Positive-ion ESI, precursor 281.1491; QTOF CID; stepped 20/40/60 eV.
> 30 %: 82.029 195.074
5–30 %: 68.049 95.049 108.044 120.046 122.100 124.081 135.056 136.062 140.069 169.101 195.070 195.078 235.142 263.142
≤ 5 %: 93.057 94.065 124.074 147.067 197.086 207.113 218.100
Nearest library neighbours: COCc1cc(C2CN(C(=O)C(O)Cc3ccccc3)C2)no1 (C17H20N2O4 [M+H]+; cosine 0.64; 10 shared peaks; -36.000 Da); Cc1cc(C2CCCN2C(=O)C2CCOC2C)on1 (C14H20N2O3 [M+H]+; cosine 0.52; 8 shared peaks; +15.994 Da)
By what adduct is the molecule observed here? [M+H]+
Neutral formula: C14H20N2O4
Write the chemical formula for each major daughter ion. 263.142 C14H19N2O3+, 140.069 C7H10NO2+, 135.056 C7H7N2O+, 120.046 C7H6NO+, 108.044 C6H6NO+, 95.049 C6H7O+, 82.029 C4H4NO+, 68.049 C4H6N+
Which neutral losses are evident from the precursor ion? H2O (water) to 263.142
Which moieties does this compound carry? amide; alcohol; methoxy
Which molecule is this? 2-cyclopropyl-2-hydroxy-1-{3-[5-(methoxymethyl)-1,2-oxazol-3-yl]azetidin-1-yl}propan-1-one
Top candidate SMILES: OC(C)(C(=O)N1CC(c2cc(COC)on2)C1)C1CC1
